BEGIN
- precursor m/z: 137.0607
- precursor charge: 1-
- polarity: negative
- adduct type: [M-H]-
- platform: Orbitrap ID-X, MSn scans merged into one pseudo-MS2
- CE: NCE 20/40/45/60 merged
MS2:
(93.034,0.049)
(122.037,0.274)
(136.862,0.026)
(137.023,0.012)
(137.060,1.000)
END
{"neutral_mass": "138.0681", "candidate_formulas": "C8H10O2 (-0.7 ppm)", "formula": "C8H10O2", "fragments": "122.037 C7H6O2-; 93.034 C6H5O-", "neutral_losses": "CH3 (a methyl radical) to 122.037", "rdbe": "4", "smiles": "CCc1ccc(O)c(O)c1", "name": "4-Ethylcatechol"}
